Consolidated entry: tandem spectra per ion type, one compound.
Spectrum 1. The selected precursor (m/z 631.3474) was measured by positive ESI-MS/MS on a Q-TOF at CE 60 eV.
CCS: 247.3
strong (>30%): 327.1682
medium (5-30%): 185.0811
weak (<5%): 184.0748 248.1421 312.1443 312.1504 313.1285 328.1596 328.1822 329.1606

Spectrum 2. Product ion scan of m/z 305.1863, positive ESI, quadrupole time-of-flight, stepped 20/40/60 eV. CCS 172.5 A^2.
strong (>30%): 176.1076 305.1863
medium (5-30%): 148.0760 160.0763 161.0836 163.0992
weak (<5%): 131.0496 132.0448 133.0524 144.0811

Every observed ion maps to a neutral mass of 304.1791 from 631.3474 as [2M+Na]+; 304.1790 from 305.1863 as [M+H]+.
- what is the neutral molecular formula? C17H24N2O3
- Peak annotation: from the [M+H]+ precursor, 176.1076 C11H14NO+, 163.0992 C10H13NO+, 161.0836 C10H11NO+, 160.0763 C10H10NO+, 148.0760 C9H10NO+
- Name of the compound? 2-(8-methoxy-1,2,3,4-tetrahydroquinolin-1-yl)-1-(2-methylmorpholin-4-yl)ethan-1-one
- Structure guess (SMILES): COc1cccc2c1N(CC(=O)N1CCOC(C)C1)CCC2
